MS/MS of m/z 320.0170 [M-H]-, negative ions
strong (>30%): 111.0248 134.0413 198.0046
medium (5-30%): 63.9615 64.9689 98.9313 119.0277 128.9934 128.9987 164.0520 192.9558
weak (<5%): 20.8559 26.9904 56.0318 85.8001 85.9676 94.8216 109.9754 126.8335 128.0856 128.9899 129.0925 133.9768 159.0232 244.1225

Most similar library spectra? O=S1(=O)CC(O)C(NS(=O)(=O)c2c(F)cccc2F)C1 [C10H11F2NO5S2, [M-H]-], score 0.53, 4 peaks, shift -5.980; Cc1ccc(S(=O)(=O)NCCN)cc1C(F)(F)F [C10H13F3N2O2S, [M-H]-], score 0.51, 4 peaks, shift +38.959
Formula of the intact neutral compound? C12H13ClFNO4S
Peak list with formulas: 198.0046 C8H5FNO2S-; 128.9899 C6H3ClF-; 64.9689 HO2S-; 63.9615 O2S-
Structure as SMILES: O=C(O)CN(C1CCC1)S(=O)(=O)c1ccc(F)cc1Cl
Which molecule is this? 2-(N-cyclobutyl-2-chloro-4-fluorobenzenesulfonamido)acetic acid
Which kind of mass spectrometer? Bruker timsTOF Pro 2
Energy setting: 60 eV
Collision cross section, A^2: 234.2
